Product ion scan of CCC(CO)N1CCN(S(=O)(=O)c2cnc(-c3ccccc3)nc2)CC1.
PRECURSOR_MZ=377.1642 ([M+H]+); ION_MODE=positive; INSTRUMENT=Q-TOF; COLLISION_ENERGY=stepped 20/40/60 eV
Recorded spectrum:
TALL, over 30%: 127.1238 [C7H15N2+] 223.0545 377.1653 [C18H25N4O3S+]
MEDIUM, 5 to 30%: 85.0772 [C4H9N2+] 155.1186 [C8H15N2O+] 305.1070 [C14H17N4O2S+]
SHORT, up to 5%: 98.0978 [C6H12N+] 104.0501 158.0847 159.0919 257.0965
Ion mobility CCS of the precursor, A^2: 196.6
